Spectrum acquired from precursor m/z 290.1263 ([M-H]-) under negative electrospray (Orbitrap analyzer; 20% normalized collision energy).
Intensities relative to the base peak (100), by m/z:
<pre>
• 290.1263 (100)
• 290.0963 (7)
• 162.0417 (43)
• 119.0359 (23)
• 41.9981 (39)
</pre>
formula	C13H17N5O3
fragments	162.0417 C6H4N5O-; 119.0359 C5H3N4-; 41.9981 CNO-
diagnostic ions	41.9981 = cyanate
smiles	CCC(CC)(CNC(=O)c1nc2ncccn2n1)C(=O)O
